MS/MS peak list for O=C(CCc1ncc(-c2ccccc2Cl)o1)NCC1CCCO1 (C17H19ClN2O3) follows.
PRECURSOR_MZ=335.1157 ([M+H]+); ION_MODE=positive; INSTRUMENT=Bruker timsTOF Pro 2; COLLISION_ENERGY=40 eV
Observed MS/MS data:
115.055:2 137.016:79 151.032:12 192.021:100 206.037:11 234.032:44
